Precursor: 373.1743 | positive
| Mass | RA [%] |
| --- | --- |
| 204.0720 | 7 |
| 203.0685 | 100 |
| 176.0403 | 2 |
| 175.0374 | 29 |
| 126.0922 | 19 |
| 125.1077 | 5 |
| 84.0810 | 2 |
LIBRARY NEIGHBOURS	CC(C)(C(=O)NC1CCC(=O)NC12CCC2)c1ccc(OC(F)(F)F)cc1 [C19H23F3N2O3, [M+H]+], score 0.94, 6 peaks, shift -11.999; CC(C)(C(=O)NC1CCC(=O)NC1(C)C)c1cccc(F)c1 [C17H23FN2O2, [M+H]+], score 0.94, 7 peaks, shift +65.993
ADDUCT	[M+H]+
CANDIDATE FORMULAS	C18H23F3N2O3 (+2.5 ppm), C16H31F2O3PS (-7.9 ppm), C17H31ClF2O2S (-8.4 ppm), C14H19F3N8O (+9.8 ppm); 79 CHNOPSFCl formulas within 10 ppm
FORMULA	C18H23F3N2O3
FRAGMENTS	203.0685 C10H10F3O+; 126.0922 C7H12NO+; 125.1077 C7H13N2+
DIAGNOSTIC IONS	84.0810 = tetrahydropyridinium (piperidine type)
RDBE	7
SMILES	CC(C)(C(=O)NC1CCC(=O)NC1(C)C)c1ccc(OC(F)(F)F)cc1
INSTRUMENT	Bruker timsTOF Pro 2
COLLISION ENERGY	40 eV
CCS	186.5
